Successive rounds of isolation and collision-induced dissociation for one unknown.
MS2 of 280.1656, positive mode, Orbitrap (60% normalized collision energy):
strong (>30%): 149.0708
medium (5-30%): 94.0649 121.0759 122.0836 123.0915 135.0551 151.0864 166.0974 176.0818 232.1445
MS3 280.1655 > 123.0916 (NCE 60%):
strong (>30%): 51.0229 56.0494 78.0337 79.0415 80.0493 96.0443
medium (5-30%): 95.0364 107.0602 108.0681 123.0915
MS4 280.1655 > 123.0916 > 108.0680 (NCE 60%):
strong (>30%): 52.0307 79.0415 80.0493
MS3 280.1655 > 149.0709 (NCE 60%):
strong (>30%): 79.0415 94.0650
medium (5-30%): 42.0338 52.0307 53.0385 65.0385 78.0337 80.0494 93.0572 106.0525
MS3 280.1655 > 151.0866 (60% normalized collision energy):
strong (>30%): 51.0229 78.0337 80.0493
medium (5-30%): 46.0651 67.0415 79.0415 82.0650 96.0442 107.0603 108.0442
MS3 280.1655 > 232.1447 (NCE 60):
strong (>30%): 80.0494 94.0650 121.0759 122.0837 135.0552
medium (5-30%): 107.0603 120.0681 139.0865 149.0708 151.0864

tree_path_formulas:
C14H22N3O3+ -(C7H11NO3)-> C7H11N2+ -(CH3)-> C6H8N2+
C14H22N3O3+ -(C6H13NO2)-> C8H9N2O+
C14H22N3O3+ -(C6H11NO2)-> C8H11N2O+
C14H22N3O3+ -(CH4O2)-> C13H18N3O+
1. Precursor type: [M+H]+
2. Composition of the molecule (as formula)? C14H21N3O3
3. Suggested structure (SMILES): CN(C)c1ccc(C(=O)NCC2(O)CCOCC2)cn1
